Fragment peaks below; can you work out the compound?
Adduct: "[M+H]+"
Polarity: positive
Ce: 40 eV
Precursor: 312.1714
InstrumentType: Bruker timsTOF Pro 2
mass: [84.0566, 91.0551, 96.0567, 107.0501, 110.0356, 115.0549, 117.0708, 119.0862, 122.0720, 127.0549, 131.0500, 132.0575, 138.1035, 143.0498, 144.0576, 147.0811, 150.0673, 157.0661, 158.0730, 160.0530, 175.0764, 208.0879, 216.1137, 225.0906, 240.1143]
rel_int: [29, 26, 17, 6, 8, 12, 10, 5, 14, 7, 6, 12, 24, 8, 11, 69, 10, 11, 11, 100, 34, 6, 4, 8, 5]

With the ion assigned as [M+H]+, the free molecule has mass 312.1714 - 1.0073 = 311.1641.
My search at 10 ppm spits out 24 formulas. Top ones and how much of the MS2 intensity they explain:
C11H21N9S +0.2 ppm, 87%
C15H22FN3O3 -1.3 ppm, 89%
C18H21N3O2 +2.4 ppm, 100%
C16H26NO3P -2.9 ppm, 87%
C13H22ClN7 +5.1 ppm, 94%
Formula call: C18H21N3O2 | +2.4 ppm | RDBE 10
Fragments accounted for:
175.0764 C11H11O2+, loss of C7H11N3
160.0530 C8H6N3O+, loss of C10H16O
147.0811 C10H11O+, loss of C8H11N3O
138.1035 C7H12N3+, loss of C11H10O2
132.0575 C7H6N3+, loss of C11H16O2
122.0720 C6H8N3+, loss of C12H14O2
96.0567 C4H6N3+, loss of C14H16O2
91.0551 C7H7+, loss of C11H15N3O2; benzyl/tropylium
84.0566 C3H6N3+, loss of C15H16O2
Fragmentation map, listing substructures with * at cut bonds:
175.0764 *C(=O)C1CC1c1ccccc1OC
147.0811 *C1CC1c1ccccc1OC
138.1035 *Nc1ccnn1C1CCC1
84.0566 *Nc1ccnn1*
Conclusion: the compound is C1(c2ccccc2OC)CC1C(=O)Nc1ccnn1C1CCC1, formula C18H21N3O2.
Chiral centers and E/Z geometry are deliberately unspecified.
